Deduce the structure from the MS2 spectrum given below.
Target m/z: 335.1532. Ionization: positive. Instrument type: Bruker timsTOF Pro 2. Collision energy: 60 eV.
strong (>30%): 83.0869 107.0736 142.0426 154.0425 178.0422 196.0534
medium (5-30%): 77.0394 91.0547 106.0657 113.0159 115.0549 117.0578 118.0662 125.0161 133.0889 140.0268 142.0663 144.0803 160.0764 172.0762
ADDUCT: [M+H]+
FORMULA: C18H23ClN2O2
SMILES: Cc1ccc(Cl)c(NC(=O)C2CN(C(=O)C3CCCCC3)C2)c1
